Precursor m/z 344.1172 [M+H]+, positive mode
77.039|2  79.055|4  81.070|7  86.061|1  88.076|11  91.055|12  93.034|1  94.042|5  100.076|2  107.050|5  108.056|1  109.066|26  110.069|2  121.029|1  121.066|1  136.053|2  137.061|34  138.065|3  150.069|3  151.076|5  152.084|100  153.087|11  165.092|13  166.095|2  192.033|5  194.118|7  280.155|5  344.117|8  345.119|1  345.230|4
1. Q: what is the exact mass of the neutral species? 343.1090
2. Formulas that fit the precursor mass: C12H22FNO7S (-0.5 ppm), C15H21NO6S (+2.8 ppm), C8H16ClF2N9O2 (+4.6 ppm), C19H13N5O2 (+8.7 ppm); 68 CHNOPSFCl formulas within 10 ppm
3. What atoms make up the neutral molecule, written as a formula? C15H21NO6S
4. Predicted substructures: amide; sulfone; methoxy; benzene ring; morpholine
5. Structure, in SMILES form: O=S(=O)(CC(=O)N1CCOCC1)c1cc(OC)c(OC)cc1C
6. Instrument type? Bruker timsTOF Pro 2
7. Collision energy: 20/40/60 eV combined
8. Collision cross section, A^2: 178.1
